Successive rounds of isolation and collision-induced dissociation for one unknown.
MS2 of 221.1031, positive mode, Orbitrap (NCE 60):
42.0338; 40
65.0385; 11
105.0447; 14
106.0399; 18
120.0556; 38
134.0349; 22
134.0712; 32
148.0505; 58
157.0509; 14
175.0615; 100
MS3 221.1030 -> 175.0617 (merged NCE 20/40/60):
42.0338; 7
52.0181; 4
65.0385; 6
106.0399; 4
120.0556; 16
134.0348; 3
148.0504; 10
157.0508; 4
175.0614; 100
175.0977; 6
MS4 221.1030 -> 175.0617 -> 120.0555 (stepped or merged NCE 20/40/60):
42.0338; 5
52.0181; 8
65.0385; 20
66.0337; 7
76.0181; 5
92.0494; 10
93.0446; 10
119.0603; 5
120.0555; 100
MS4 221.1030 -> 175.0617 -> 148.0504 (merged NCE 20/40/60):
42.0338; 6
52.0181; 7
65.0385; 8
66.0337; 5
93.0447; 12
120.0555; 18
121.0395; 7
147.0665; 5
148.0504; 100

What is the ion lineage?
C10H13N4O2+ -(C2H6O)-> C8H7N4O+ -(C2HNO)-> C6H6N3+
C10H13N4O2+ -(C2H6O)-> C8H7N4O+ -(CHN)-> C7H6N3O+
{"adduct": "[M+H]+", "formula": "C10H12N4O2", "smiles": "CCn1cc(-c2nn(C)cc2C(=O)O)cn1"}
